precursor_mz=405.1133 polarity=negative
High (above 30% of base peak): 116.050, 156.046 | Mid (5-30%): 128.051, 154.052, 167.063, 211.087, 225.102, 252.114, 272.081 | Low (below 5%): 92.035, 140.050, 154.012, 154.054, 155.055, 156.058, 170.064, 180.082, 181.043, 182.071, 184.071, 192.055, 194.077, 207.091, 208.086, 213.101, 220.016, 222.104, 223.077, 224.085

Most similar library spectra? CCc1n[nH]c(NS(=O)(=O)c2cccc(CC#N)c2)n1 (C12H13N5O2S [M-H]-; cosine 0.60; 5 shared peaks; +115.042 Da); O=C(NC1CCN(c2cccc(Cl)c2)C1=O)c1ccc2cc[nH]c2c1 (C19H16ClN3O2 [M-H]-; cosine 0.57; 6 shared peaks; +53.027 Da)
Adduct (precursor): [M-H]-
Exact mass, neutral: 406.1197
Which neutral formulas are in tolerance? C22H19ClN4O2 (+2.3 ppm), C17H16F6N4O (-5.6 ppm), C15H23F5N2OS2 (+8.3 ppm), C13H20F2N8OS2 (+8.9 ppm), C16H30Cl2FO4P (-9.1 ppm); 188 CHNOPSFCl formulas within 10 ppm
From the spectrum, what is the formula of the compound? C22H19ClN4O2
Which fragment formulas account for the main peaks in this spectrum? 156.046 C10H6NO-; 128.051 C9H6N-; 116.050 C8H6N-
Inferred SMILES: C1CC1N(Cc1nnc(-c2ccccc2Cl)o1)C(=O)Cc1c[nH]c2ccccc12
Which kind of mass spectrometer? Bruker timsTOF Pro 2
Energy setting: 40 eV
CCS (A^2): 190.1
